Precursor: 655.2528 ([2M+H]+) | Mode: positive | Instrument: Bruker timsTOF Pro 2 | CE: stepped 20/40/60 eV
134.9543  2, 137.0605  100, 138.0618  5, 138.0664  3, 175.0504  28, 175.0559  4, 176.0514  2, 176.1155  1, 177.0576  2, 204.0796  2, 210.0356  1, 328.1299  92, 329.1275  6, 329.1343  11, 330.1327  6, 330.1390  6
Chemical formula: C17H17N3O4
Precursor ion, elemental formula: C34H35N6O8+
Assigned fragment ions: 328.1299 C17H18N3O4+, 175.0504 C9H7N2O2+, 137.0605 C8H9O2+
Calc. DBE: 11
Report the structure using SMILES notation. COc1ccc(CNC(=O)c2ccc3c(c2)[nH]c(=O)n3C)cc1O
